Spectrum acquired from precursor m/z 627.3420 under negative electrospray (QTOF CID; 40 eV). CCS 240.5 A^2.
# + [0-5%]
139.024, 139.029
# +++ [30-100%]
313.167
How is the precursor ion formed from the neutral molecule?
[2M-H]-
Empirical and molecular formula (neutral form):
C17H22N4O2
Which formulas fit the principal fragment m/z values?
313.167 C17H21N4O2-
What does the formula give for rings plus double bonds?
9
What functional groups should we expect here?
amide, benzene ring
What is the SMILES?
Cc1ccccc1C1(C(=O)NCc2n[nH]c(=O)[nH]2)CCCCC1
